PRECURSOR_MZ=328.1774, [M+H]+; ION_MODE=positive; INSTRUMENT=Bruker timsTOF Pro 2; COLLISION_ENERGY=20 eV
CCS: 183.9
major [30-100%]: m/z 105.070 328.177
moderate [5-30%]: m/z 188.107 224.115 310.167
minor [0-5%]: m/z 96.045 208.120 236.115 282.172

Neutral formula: C17H21N5O2
Identify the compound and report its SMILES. CCn1ncc(C(=O)NC2CCN(Cc3ccc(C)cc3)C2=O)n1
